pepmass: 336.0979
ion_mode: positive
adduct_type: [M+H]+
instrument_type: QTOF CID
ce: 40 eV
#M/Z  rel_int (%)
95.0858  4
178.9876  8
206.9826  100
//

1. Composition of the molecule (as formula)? C15H17ClF3NO2
2. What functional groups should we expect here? amide, alcohol, benzene ring, pyrrolidine, trifluoromethyl, aryl chloride
3. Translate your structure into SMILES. CC(O)CC1CCCN1C(=O)c1ccc(Cl)c(C(F)(F)F)c1
